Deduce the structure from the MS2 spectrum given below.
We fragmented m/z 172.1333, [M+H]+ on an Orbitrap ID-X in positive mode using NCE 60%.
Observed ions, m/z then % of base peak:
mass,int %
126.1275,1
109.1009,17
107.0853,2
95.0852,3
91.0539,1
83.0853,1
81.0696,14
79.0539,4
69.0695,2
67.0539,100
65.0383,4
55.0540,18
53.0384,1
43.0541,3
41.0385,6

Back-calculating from [M+H]+, 172.1333 - 1.0073 yields a neutral mass of 171.1260 Da.
Searching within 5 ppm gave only C9H17NO2 (+0.6 ppm, RDBE 2), so the assignment is unambiguous.
Interpreting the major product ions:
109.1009 C8H13+, loss of CH5NO2
81.0696 C6H9+, loss of C3H9NO2
67.0539 C5H7+, loss of C4H11NO2
55.0540 C4H7+, loss of C5H11NO2
41.0385 C3H5+, loss of C6H13NO2
Possible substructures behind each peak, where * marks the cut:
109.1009 *C(*)C1CCCC(C)C1
81.0696 *C1CCCC(*)C1
Output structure CC1CCCC(C(N)C(=O)O)C1, formula C9H17NO2.
